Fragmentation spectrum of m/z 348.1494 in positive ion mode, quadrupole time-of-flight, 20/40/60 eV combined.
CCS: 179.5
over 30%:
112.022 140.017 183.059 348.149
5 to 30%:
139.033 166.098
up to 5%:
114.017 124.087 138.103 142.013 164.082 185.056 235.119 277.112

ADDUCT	[M+H]+
CANDIDATE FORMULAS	C12H24ClF2N3O4 (-0.6 ppm), C10H27Cl2N7S (-1.3 ppm), C16H21N5O2S (+1.5 ppm), C12H26FNO7S (+2.1 ppm), C18H22ClN3O2 (+6.0 ppm); 63 CHNOPSFCl formulas within 10 ppm
FORMULA	C16H21N5O2S
PRECURSOR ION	C16H22N5O2S+
FRAGMENTS	277.112 C13H17N4OS+; 183.059 C8H11N2OS+; 166.098 C8H12N3O+; 164.082 C8H10N3O+; 140.017 C6H6NOS+; 139.033 C6H7N2S+; 138.103 C7H12N3+; 112.022 C5H6NS+
SMILES	CCc1ncc(C(=O)N2CCOC(c3ccnc(N(C)C)n3)C2)s1
